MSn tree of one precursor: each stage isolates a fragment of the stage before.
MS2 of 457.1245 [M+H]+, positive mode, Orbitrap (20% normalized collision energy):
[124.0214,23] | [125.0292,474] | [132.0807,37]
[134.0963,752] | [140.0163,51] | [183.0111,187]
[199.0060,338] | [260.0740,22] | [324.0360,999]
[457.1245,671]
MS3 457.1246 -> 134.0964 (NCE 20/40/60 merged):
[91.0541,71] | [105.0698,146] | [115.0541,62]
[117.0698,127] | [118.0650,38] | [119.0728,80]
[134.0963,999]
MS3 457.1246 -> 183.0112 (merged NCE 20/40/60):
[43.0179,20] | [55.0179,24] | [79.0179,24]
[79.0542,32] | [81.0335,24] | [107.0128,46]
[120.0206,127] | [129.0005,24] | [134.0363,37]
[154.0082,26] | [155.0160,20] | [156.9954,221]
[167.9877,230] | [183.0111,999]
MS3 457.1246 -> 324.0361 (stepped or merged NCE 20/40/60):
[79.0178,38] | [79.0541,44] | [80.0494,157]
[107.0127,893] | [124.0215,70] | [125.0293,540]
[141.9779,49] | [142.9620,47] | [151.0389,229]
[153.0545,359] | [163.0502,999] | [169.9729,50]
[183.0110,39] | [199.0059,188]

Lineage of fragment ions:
C23H25N2O4S2+ -(C14H13NO4S2)-> C9H12N+
C23H25N2O4S2+ -(C15H18N2OS)-> C8H7O3S+
C23H25N2O4S2+ -(C9H11N)-> C14H14NO4S2+
Q: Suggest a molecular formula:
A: C23H24N2O4S2
Q: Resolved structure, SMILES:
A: O=S(=O)(NCC(c1ccsc1)N1CCc2ccccc2C1)c1ccc2c(c1)OCCO2
